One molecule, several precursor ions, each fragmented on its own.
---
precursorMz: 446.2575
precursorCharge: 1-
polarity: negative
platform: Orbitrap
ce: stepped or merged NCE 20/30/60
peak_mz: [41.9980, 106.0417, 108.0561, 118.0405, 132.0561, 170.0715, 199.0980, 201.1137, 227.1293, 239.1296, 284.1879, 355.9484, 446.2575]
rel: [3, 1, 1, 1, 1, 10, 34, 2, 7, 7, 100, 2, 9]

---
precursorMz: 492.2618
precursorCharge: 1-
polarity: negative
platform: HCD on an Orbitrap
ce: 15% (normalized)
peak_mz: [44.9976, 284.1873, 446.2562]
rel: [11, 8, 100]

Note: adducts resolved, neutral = 447.2648 from 446.2575 as [M-H]-; 447.2636 from 492.2618 as [M+HCOO]-.
1. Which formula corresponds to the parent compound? C26H33N5O2
2. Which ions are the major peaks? from the [M+HCOO]- precursor, 446.2562 C26H32N5O2-
3. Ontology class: Benzene and substituted derivatives
4. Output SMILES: CCOc1ccc(CC(=O)N2CCC3(CC2)Nc2cccnc2N=C3NC2CCCC2)cc1
5. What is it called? 1-[3'-(CYCLOPENTYLAMINO)-1'H-SPIRO[PIPERIDINE-4,2'-PYRIDO[2,3-B]PYRAZIN]-1-YL]-2-(4-ETHOXYPHENYL)ETHAN-1-ONE
